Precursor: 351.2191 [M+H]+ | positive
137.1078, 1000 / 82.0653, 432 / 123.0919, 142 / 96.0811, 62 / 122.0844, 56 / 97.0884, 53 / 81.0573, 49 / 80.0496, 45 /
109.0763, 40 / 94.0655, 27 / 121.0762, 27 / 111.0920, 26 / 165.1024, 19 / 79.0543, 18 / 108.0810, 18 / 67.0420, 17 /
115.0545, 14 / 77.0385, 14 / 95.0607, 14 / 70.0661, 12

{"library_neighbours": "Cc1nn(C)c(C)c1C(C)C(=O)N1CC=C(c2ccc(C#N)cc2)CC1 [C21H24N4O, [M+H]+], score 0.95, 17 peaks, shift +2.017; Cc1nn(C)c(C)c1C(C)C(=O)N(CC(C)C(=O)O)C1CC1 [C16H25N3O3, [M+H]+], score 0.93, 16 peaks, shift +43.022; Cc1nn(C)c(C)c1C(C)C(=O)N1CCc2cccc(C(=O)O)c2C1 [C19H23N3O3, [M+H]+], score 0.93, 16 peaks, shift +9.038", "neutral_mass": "350.2107", "candidate_formulas": "C18H35FOS2 (+1.4 ppm), C21H26N4O (+3.3 ppm), C15H31ClN4O3 (+9.6 ppm); 26 CHNOPSFCl formulas within 10 ppm", "formula": "C21H26N4O", "smiles": "Cc1nn(C)c(C)c1C(C)C(=O)N1CCCC1C(C#N)c1ccccc1", "name": "2-phenyl-2-{1-[2-(1,3,5-trimethyl-1H-pyrazol-4-yl)propanoyl]pyrrolidin-2-yl}acetonitrile", "instrument": "Bruker timsTOF Pro 2", "collision_energy": "60 eV", "ccs": "185.2"}
